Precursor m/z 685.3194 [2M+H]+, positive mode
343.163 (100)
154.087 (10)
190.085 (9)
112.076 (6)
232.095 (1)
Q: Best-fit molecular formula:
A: C17H21F3N2O2
Q: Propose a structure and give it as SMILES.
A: C(c1ccccc1)(N(C)C(=O)CC1CCCCC(=O)N1)C(F)(F)F
Q: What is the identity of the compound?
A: N-methyl-2-(7-oxoazepan-2-yl)-N-(2,2,2-trifluoro-1-phenylethyl)acetamide
Q: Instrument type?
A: Bruker timsTOF Pro 2
Q: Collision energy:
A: 40 eV
Q: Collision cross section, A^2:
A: 245.9
